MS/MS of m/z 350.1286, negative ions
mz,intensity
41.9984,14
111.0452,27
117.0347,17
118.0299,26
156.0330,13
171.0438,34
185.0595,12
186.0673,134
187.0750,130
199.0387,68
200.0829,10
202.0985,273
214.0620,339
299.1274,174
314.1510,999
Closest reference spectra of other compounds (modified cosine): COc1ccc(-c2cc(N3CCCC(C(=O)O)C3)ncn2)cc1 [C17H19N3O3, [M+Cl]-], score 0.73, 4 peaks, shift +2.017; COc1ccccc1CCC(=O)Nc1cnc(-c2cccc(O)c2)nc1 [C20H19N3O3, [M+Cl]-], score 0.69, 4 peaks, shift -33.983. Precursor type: [M+Cl]-. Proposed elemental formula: C17H21N3O3. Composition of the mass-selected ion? C17H21ClN3O3-. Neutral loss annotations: ClH (hydrogen chloride) to 314.1510. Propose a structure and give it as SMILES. COc1cccc(-c2cc(NC(=O)C3CCOCC3)n(C)n2)c1. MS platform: Orbitrap ID-X, MSn scans merged into one pseudo-MS2. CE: NCE 15/20/40/60 merged.
